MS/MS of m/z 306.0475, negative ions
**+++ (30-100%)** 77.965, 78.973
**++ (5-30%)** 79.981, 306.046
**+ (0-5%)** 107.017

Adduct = [M-H]-
Candidate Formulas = C11H15ClFN3O2S (-3.2 ppm), C15H15ClNO2P (+6.1 ppm), C9H20ClFNO3PS (-8.6 ppm); 63 CHNOPSFCl formulas within 10 ppm
Formula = C11H15ClFN3O2S
Precursor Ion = C11H14ClFN3O2S-
Fragments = 79.981 H2NO2S-; 78.973 HNO2S-; 77.965 NO2S-
Smiles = NS(=O)(=O)N1CCN(Cc2ccc(F)cc2Cl)CC1
Instrument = Bruker timsTOF Pro 2
Collision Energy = 40 eV
Ccs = 172.7
